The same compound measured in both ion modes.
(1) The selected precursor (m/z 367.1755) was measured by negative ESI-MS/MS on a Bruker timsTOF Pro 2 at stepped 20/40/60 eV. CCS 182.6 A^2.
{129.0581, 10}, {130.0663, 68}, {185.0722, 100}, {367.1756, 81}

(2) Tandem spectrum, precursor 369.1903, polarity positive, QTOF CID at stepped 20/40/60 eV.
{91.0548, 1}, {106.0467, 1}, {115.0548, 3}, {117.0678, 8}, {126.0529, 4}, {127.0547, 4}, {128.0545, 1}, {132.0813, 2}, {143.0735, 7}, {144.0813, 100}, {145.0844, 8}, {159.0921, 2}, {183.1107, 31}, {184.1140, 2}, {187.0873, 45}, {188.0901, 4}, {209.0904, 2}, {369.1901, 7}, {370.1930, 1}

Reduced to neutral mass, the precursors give 368.1828 from 367.1755 as [M-H]-; 368.1830 from 369.1903 as [M+H]+.
FORMULA: C18H23F3N4O
FRAGMENTS: from the [M+H]+ precursor, 187.0873 C11H11N2O+, 183.1107 C7H14F3N2+, 144.0813 C10H10N+, 127.0547 C10H7+, 126.0529 C4H7F3N+
SMILES: CC1CN(C(=O)NCCc2cc3ccccc3[nH]2)CCN1CC(F)(F)F
